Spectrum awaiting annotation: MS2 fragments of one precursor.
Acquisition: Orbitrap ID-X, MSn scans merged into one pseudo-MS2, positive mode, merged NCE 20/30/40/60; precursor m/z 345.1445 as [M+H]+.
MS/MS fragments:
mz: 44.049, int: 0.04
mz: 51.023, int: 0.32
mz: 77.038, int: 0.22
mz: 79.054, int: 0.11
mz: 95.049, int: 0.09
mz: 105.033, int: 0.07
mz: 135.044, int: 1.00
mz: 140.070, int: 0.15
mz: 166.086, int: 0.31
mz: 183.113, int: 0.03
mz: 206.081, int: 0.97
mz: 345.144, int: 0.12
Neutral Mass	344.1372
Diagnostic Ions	135.044 = methylenedioxybenzyl or methoxybenzoyl, 77.038 = phenyl
Formula	C18H20N2O5
Smiles	COc1cc(C)n(CCNC(=O)Cc2ccc3c(c2)OCO3)c(=O)c1
Name	2-(benzo[d][1,3]dioxol-5-yl)-N-(2-(4-methoxy-6-methyl-2-oxopyridin-1(2H)-yl)ethyl)acetamide
